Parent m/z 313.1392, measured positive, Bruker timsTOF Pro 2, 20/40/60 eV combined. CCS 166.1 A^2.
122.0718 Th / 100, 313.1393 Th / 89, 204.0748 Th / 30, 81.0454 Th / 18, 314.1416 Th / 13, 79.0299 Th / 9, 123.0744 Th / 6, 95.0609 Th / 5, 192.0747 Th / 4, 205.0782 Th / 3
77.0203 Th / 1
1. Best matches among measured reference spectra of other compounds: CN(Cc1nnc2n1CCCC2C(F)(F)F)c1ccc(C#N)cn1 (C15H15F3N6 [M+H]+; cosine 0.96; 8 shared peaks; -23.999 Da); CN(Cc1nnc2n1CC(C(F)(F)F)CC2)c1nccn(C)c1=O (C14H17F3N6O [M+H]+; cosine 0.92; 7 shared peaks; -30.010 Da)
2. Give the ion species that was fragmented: [M+H]+
3. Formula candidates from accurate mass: C13H15F3N6 (+2.9 ppm), C13H23F2O4P (+5.5 ppm), C17H22ClFO2 (+8.6 ppm); 41 CHNOPSFCl formulas within 10 ppm
4. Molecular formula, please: C13H15F3N6
5. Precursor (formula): C13H16F3N6+
6. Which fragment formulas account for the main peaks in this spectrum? 204.0748 C8H9F3N3+, 192.0747 C7H9F3N3+, 122.0718 C6H8N3+, 81.0454 C4H5N2+, 79.0299 C4H3N2+
7. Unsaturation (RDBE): 8
8. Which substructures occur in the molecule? trifluoromethyl
9. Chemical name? N-methyl-N-{[8-(trifluoromethyl)-5H,6H,7H,8H-[1,2,4]triazolo[4,3-a]pyridin-3-yl]methyl}pyrazin-2-amine
10. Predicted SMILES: n12c(CN(C)c3cnccn3)nnc1C(C(F)(F)F)CCC2
